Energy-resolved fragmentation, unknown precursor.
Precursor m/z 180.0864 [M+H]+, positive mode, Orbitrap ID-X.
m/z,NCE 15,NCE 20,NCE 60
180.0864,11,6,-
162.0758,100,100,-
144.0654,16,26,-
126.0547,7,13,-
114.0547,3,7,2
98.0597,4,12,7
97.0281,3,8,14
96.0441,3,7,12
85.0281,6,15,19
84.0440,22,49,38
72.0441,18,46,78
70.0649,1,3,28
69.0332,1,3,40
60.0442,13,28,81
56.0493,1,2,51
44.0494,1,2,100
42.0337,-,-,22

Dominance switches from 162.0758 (C6H12NO4+) to 44.0494 (C2H6N+) across the collision energy range.
fragments	162.0758 C6H12NO4+; 144.0654 C6H10NO3+; 126.0547 C6H8NO2+; 98.0597 C5H8NO+; 97.0281 C5H5O2+; 96.0441 C5H6NO+; 85.0281 C4H5O2+; 84.0440 C4H6NO+
formula	C6H13NO5
np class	Carbohydrates / Aminosugars and aminoglycosides
smiles	NC(C=O)C(O)C(O)C(O)CO
name	2-Amino-2-deoxymannose
